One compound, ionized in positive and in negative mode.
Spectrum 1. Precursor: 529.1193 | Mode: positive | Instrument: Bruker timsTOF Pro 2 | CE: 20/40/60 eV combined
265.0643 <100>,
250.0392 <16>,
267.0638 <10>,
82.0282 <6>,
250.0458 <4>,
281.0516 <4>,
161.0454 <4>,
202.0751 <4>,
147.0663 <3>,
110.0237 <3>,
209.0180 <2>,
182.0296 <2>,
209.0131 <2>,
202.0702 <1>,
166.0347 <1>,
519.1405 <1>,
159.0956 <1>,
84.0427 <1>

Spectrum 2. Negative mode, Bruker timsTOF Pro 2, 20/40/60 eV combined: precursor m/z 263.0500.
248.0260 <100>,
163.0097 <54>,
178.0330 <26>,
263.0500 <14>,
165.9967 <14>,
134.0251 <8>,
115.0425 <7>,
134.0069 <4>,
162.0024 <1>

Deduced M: 264.0560 from 529.1193 as [2M+H]+; 264.0573 from 263.0500 as [M-H]-.
Which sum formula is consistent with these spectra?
C12H12N2O3S
Determine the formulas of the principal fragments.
from the [M-H]- precursor, 248.0260 C11H8N2O3S-; 165.9967 C7H4NO2S-; 163.0097 C8H5NOS-; 134.0069 C7H4NS-
Structure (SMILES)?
Cc1cc(C(=O)Nc2cccc(S(C)=O)c2)on1
